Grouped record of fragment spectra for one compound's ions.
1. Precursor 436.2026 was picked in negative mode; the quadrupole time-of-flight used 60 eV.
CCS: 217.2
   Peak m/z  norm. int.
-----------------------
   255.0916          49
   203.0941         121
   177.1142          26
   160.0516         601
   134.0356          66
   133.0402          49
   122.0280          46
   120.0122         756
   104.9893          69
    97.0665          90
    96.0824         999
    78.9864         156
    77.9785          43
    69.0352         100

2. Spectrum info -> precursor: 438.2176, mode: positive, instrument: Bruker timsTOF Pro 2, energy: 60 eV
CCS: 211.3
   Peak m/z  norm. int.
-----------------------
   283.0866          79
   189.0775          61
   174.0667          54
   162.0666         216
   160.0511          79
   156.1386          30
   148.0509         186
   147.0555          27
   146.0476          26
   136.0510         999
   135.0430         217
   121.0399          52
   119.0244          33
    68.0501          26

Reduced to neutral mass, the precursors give 437.2099 from 436.2026 as [M-H]-, 437.2103 from 438.2176 as [M+H]+.
FORMULA	C20H31N5O4S
FRAGMENTS	from the [M+H]+ precursor, 162.0666 C8H8N3O+; 160.0511 C8H6N3O+; 148.0509 C7H6N3O+; 136.0510 C6H6N3O+; 135.0430 C8H7O2+
SMILES	CS(=O)(=O)N1CCN(c2ccc(NC(=O)N3CCOCC(C4CCC4)C3)cn2)CC1
